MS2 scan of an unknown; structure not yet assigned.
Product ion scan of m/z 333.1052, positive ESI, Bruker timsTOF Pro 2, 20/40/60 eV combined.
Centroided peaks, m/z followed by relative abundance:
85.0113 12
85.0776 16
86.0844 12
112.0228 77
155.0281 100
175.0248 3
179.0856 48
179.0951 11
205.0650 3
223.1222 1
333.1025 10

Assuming [M+H]+, subtracting the adduct gives 333.1052 - 1.0073 = 332.0979 Da for the neutral.
Mass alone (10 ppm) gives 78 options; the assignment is C12H20N4O3S2, error +0.7 ppm, RDBE 5.
What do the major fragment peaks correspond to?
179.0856 C6H15N2O2S+, loss of C6H6N2OS
155.0281 C6H7N2OS+, loss of C6H14N2O2S
112.0228 C5H6NS+, loss of C7H15N3O3S
86.0844 C4H10N2+, loss of C8H11N2O3S2
85.0776 C4H9N2+, loss of C8H12N2O3S2
Structural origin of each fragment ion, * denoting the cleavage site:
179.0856 *N1CCN(S(=O)(=O)CC)CC1
155.0281 *C(=O)NCc1nc(C)cs1
112.0228 *Cc1nc(C)cs1
86.0844 *N1CCN(*)CC1
Identified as CCS(=O)(=O)N1CCN(C(=O)NCc2nc(C)cs2)CC1 (molecular formula C12H20N4O3S2).
